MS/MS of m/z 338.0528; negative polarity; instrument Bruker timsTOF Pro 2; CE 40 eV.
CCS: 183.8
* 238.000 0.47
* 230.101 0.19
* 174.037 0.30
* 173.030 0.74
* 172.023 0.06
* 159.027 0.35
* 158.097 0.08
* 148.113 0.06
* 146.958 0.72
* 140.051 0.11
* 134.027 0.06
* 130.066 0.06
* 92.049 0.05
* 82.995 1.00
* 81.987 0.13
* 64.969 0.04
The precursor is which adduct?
[M-H]-
Which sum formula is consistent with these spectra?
C15H17NO4S2
What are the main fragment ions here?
238.000 C10H8NO2S2-; 158.097 C11H12N-; 146.958 C4H3O2S2-; 82.995 C4H3S-; 81.987 C4H2S-
Which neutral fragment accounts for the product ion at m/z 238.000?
C5H8O2
Putative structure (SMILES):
CCCCN(c1ccccc1C(=O)O)S(=O)(=O)c1ccsc1
